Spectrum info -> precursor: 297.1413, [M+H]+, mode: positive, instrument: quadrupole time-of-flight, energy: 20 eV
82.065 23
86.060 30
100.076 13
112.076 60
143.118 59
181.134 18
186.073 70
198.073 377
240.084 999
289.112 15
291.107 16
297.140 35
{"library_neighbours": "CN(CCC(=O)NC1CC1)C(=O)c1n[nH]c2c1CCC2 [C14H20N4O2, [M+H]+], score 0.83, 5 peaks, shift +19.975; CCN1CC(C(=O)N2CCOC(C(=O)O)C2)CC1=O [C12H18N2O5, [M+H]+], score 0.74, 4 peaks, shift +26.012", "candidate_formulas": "C15H18F2N2O2 (+1.3 ppm), C12H19F3N2O3 (-2.5 ppm), C21H16N2 (+9.0 ppm); 25 CHNOPSFCl formulas within 10 ppm", "formula": "C15H18F2N2O2", "precursor_ion": "C15H19F2N2O2+", "fragments": "240.084 C12H12F2NO2+, 198.073 C10H10F2NO+, 186.073 C9H10F2NO+, 143.118 C7H15N2O+, 112.076 C6H10NO+", "name": "N-cyclopropyl-3-[2-(2,3-difluorophenyl)-N-methylacetamido]propanamide", "smiles": "CN(CCC(=O)NC1CC1)C(=O)Cc1cccc(F)c1F"}
